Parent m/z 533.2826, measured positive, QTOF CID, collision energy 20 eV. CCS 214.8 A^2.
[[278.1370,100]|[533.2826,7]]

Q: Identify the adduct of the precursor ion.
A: [2M+Na]+
Q: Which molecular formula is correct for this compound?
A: C13H21NO4
Q: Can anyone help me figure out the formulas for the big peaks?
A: 278.1370 C13H21NNaO4+
Q: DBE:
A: 4
